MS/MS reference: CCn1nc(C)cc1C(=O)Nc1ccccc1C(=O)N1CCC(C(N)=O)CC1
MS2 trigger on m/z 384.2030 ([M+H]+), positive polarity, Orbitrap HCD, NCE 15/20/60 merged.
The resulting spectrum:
TALL (>30%): [112.075, 129.102, 146.023, 256.108]
MEDIUM (5-30%): [84.080, 109.039, 127.050, 137.071, 228.077]
SHORT (<5%): [90.034]
